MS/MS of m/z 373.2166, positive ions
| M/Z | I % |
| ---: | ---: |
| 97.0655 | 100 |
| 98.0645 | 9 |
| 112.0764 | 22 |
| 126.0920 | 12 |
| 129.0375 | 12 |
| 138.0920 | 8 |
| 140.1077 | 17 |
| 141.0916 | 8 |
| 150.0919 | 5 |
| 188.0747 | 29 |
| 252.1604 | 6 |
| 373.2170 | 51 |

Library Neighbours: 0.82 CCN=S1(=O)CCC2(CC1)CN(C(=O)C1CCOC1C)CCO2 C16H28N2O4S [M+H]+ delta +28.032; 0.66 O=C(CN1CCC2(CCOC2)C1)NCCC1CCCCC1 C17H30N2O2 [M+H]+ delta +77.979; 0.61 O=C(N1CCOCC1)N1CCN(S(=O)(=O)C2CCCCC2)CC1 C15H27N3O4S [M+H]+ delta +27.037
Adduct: [M+H]+
Neutral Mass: 372.2083
Formula: C18H32N2O4S
Smiles: CCN=S1(=O)CCC2(CC1)CN(C(=O)C1C(C)OC(C)C1C)CCO2
Name: 9-(ethylimino)-4-(2,4,5-trimethyloxolane-3-carbonyl)-1-oxa-9lambda6-thia-4-azaspiro[5.5]undecan-9-one
Instrument: Bruker timsTOF Pro 2
Collision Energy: 40 eV
Ccs: 192.4
